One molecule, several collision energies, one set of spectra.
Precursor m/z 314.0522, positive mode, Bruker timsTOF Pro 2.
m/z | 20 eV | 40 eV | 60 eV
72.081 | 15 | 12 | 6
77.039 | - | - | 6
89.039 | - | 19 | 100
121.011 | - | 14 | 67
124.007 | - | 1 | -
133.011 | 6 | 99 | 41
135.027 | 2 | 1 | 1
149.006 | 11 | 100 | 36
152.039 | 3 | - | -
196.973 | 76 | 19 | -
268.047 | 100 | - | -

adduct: [M+H]+
formula: C13H15NO4S2
smiles: CCN(C(C)C(=O)O)S(=O)(=O)c1csc2ccccc12
